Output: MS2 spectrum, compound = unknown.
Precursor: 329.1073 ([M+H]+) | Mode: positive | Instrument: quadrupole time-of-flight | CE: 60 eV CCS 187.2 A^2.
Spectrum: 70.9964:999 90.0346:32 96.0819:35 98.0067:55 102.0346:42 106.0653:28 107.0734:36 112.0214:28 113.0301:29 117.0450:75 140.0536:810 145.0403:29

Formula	C16H16N4O2S
Smiles	CC(C)c1nc(CNC(=O)C(=O)Nc2ccc(C#N)cc2)cs1
